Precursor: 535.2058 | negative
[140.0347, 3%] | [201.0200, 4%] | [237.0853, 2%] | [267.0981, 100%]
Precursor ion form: [2M-H]-
What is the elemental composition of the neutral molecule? C12H16N2O5
What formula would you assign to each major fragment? 267.0981 C12H15N2O5-
Translate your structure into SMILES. Cc1noc(C)c1C(=O)N1CCOC(C)(C(=O)O)C1
Instrument: Bruker timsTOF Pro 2
Energy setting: 40 eV
Collision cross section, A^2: 220.0
